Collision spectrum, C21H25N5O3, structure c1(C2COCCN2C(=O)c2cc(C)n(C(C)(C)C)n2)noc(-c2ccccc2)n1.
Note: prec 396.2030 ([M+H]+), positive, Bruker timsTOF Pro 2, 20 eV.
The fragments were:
340.1409 (100), 194.0930 (78), 396.2041 (37), 165.1027 (11), 109.0400 (9), 250.1556 (4), 219.0876 (4), 105.0339 (3), 232.1087 (2)
Ion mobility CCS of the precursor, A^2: 200.9
